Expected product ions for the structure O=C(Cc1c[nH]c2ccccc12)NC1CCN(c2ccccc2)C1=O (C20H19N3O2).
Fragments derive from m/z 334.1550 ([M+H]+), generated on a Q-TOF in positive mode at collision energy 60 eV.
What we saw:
77.0386: 9 [C6H5+], 103.0544: 12 [C8H7+], 104.0524: 3, 106.0653: 24 [C7H8N+], 128.0495: 3 [C9H6N+], 130.0654: 100 [C9H8N+]
